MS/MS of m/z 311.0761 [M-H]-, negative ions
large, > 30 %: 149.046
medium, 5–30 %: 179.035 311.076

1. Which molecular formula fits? C14H16O8
2. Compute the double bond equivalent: 7
3. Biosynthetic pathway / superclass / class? Shikimates and Phenylpropanoids > Phenylpropanoids (C6-C3) > Cinnamic acids and derivatives
4. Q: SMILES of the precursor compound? CC(OC(=O)C=Cc1ccc(O)c(O)c1)(C(=O)O)C(O)CO
5. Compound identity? (2S,3S)-2-[(E)-3-(3,4-dihydroxyphenyl)prop-2-enoyl]oxy-3,4-dihydroxy-2-methylbutanoic acid
6. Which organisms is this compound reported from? Bidens pilosa
7. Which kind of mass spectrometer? Orbitrap ID-X
8. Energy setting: NCE 15
